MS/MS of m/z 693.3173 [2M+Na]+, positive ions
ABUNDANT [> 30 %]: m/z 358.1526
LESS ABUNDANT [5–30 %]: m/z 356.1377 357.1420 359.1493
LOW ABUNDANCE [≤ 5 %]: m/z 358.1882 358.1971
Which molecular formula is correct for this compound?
C20H21N3O2
MS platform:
Bruker timsTOF Pro 2
Energy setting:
20 eV
CCS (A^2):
264.9
